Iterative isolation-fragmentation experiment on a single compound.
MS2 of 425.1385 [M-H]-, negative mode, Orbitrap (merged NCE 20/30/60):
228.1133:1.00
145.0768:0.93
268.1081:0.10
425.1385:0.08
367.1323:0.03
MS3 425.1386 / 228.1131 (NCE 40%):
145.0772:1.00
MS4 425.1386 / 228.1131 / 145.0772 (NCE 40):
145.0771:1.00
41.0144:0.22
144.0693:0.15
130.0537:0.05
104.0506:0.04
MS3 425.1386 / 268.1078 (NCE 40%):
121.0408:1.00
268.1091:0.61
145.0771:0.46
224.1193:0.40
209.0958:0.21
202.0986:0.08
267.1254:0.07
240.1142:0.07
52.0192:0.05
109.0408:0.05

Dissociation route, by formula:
C22H22ClN4O3-, minus C7H8ClNO gives C15H14N3O2-
1. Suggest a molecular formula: C22H23ClN4O3
2. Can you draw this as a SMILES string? COc1ccc(NC(=O)Cn2c(Nc3cc(C)cc(C)c3)nc(C)cc2=O)cc1Cl
